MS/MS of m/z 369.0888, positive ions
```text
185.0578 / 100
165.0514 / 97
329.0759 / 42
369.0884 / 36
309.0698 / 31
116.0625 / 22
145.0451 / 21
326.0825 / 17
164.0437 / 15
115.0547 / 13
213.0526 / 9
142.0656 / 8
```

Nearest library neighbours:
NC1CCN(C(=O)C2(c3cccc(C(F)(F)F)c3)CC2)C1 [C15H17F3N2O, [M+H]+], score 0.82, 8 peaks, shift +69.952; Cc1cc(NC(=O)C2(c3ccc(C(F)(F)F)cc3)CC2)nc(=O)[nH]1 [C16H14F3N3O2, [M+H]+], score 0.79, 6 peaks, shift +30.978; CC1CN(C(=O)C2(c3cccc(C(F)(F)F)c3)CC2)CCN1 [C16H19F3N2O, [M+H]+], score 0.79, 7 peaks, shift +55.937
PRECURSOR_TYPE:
[M+H]+
Neutral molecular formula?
C17H15F3N2O2S
Assign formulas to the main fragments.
329.0759 C17H14FN2O2S+; 185.0578 C10H8F3+; 165.0514 C10H7F2+
Loss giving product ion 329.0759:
F2H2
Report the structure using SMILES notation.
Cc1sc(C(N)=O)cc1NC(=O)C1(c2cccc(C(F)(F)F)c2)CC1
Instrument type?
Bruker timsTOF Pro 2
Which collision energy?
20/40/60 eV combined
CCS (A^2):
190.2
